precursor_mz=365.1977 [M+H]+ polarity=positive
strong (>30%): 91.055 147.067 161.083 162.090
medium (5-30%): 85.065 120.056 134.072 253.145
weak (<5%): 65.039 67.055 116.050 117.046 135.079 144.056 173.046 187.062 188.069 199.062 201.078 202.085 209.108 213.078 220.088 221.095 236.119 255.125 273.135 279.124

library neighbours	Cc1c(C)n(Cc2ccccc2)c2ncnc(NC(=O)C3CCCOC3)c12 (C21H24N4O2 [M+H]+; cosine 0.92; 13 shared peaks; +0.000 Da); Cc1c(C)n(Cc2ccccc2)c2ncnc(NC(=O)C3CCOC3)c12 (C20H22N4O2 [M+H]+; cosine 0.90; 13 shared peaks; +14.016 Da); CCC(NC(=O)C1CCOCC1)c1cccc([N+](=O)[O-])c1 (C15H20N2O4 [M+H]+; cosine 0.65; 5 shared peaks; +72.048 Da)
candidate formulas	C21H24N4O2 (+1.4 ppm), C15H26F2N4O4 (-4.9 ppm), C18H28N4O2S (-7.9 ppm); 51 CHNOPSFCl formulas within 10 ppm
formula	C21H24N4O2
groups	amide, benzene ring, pyrimidine
smiles	Cc1c(C)n(Cc2ccccc2)c2ncnc(NC(=O)C3CCCCO3)c12
instrument	Bruker timsTOF Pro 2
collision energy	60 eV
ccs	191.5
